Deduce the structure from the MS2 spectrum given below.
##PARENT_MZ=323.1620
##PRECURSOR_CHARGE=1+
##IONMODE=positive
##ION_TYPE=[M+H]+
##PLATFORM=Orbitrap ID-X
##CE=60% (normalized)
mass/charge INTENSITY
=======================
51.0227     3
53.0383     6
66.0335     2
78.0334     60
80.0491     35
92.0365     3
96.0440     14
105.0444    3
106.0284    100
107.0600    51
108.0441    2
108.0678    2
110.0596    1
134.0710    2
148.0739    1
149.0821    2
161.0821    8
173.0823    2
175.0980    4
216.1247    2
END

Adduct [M+H]+ -> M = 323.1620 - 1.0073 = 322.1547 Da
Within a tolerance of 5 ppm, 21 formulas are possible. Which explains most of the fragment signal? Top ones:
C17H18N6O +1.6 ppm, 100%
C14H19FN6O2 -2.0 ppm, 100%
C15H23N4O2P -3.5 ppm, 100%
Tie-break: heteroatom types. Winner C17H18N6O (+1.6 ppm, RDBE 12); runner-up C14H19FN6O2 needs more element kinds.
Which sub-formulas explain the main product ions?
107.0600 C6H7N2+, loss of C11H12N4O
106.0284 C6H4NO+, loss of C11H15N5
96.0440 C5H6NO+, loss of C12H13N5
80.0491 C5H6N+, loss of C12H13N5O
78.0334 C5H4N+, loss of C12H15N5O
Fragments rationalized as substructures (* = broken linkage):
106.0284 *C(=O)c1cccnc1
80.0491 *c1cccnc1
78.0334 *c1cccnc1
Thus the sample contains 1-{5-METHYL-[1,2,4]TRIAZOLO[4,3-A]PYRIDIN-3-YL}-4-(PYRIDINE-3-CARBONYL)PIPERAZINE (C17H18N6O), drawn as Cc1cccc2nnc(N3CCN(C(=O)c4cccnc4)CC3)n12.
